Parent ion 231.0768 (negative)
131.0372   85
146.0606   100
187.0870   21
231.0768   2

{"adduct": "[M-H]-", "candidate_formulas": "C6H13N6O2P (+1.4 ppm), C10H14F2N2S (-2.2 ppm), C7H12F4N2O2 (+2.5 ppm), C12H12N2O3 (-3.1 ppm), C12H15ClF2 (+4.5 ppm); 8 CHNOPSFCl formulas within 5 ppm", "formula": "C12H12N2O3", "precursor_ion": "C12H11N2O3-", "fragments": "187.0870 C11H11N2O-", "neutral_losses": "CO2 (carbon dioxide) to 187.0870", "smiles": "COc1ccc(-n2nc(C(=O)O)cc2C)cc1", "instrument": "Orbitrap ID-X", "collision_energy": "merged NCE 15/20/60"}
